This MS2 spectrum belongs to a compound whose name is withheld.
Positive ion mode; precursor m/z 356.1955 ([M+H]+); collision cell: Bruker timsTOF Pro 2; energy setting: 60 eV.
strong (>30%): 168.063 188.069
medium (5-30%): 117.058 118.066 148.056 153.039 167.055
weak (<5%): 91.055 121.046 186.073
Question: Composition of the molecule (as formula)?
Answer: C18H24F3N3O
Question: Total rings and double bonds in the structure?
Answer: 7
Question: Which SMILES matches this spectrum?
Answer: CC(C)(C(=O)N1CCC2CNCC2CC1)c1cccc(C(F)(F)F)n1
